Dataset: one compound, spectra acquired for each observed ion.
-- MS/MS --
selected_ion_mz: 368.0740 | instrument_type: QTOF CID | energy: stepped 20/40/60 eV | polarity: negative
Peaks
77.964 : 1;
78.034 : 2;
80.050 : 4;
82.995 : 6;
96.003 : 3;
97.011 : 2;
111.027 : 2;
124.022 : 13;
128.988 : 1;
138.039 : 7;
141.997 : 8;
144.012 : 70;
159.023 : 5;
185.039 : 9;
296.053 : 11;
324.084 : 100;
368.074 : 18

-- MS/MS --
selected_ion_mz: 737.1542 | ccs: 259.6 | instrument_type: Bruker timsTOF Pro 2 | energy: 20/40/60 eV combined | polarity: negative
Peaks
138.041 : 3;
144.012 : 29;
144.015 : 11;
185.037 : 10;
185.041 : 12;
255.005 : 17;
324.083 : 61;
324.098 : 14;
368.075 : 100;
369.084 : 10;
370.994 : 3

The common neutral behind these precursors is 369.0813 from 368.0740 as [M-H]-; 369.0807 from 737.1542 as [2M-H]-.
Formula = C15H19N3O4S2
Fragments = from the [2M-H]- precursor, 368.075 C15H18N3O4S2-, 144.012 C5H6NO2S-
Smiles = Cn1cc(S(=O)(=O)N2CCN(Cc3cccs3)CC2)cc1C(=O)O
